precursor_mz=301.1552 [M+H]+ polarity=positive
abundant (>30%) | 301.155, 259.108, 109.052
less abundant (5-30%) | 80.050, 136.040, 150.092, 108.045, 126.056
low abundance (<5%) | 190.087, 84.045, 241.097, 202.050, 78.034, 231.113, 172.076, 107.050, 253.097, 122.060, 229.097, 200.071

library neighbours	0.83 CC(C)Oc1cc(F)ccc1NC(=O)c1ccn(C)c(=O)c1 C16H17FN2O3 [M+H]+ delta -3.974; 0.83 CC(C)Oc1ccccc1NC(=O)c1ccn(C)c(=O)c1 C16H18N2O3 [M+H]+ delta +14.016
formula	C17H20N2O3
precursor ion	C17H21N2O3+
fragments	259.108 C14H15N2O3+, 109.052 C6H7NO+, 80.050 C5H6N+
neutral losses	C3H6 (propene) to 259.108
smiles	Cc1cc(O)c(C(C)C)cc1NC(=O)c1ccn(C)c(=O)c1
name	N-[4-hydroxy-2-methyl-5-(propan-2-yl)phenyl]-1-methyl-2-oxo-1,2-dihydropyridine-4-carboxamide
instrument	Bruker timsTOF Pro 2
collision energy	stepped 20/40/60 eV
ccs	173.8
